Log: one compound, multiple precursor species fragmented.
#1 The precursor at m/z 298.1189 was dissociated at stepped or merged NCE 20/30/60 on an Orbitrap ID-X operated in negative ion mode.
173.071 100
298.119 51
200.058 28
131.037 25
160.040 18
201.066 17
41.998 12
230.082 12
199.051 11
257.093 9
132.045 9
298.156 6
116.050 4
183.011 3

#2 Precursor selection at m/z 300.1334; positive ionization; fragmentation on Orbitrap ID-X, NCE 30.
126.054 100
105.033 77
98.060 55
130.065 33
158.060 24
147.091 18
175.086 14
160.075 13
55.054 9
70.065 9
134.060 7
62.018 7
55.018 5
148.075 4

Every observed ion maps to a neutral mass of 299.1262 from 298.1189 as [M-H]-, 299.1261 from 300.1334 as [M+H]+.
formula: C16H17N3O3
fragments: from the [M-H]- precursor, 201.066 C11H9N2O2-, 200.058 C11H8N2O2-, 173.071 C10H9N2O-, 160.040 C9H6NO2-, 41.998 CNO-
smiles: Cc1noc(-c2ccccc2)c1NC(=O)C1CCNC(=O)C1
